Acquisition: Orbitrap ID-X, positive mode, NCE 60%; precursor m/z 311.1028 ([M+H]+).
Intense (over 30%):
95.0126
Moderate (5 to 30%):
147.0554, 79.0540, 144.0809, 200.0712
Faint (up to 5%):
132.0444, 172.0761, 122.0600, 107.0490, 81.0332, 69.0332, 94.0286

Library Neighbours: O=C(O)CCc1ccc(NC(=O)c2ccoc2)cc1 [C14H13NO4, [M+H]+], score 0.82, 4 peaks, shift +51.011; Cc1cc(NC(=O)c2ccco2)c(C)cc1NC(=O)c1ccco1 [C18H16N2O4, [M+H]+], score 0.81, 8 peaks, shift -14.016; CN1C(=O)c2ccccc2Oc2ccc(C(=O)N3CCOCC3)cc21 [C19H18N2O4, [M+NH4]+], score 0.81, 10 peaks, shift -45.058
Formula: C17H14N2O4
Fragments: 200.0712 C12H10NO2+; 172.0761 C11H10NO+; 147.0554 C8H7N2O+; 144.0809 C10H10N+; 132.0444 C8H6NO+; 95.0126 C5H3O2+
Rdbe: 12
Groups: amide; benzene ring; furan
Smiles: Cc1ccc(NC(=O)c2ccco2)cc1NC(=O)c1ccco1
